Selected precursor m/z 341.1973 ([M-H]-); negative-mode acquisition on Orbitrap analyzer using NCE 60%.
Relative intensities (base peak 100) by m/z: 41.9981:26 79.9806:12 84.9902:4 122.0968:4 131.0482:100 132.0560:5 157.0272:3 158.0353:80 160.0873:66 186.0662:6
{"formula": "C19H26N4O2", "smiles": "CCn1ncc2ccc(NC(=O)N3CCCC3C3CCOCC3)cc21"}
